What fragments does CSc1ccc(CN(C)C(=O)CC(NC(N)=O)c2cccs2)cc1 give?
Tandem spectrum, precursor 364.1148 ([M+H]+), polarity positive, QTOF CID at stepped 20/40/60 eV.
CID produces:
#m/z,intensità
97.0113,6
121.0112,4
122.0190,18
126.0381,7
137.0425,100
151.0454,4
166.0691,42
304.0836,6
